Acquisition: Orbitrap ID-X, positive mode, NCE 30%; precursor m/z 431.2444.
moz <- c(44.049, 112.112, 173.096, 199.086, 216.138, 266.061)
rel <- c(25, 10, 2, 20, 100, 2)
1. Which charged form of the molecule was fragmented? [M+H]+
2. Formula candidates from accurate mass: C26H30N4O2 (+0.6 ppm), C21H31ClN8 (+2.6 ppm), C19H27FN10O (+4.2 ppm); 52 CHNOPSFCl formulas within 5 ppm
3. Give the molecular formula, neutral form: C26H30N4O2
4. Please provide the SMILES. Cc1ccccc1-n1ncc(C(=O)NC2CC3(CCN(C)CC3)Oc3ccccc32)c1C
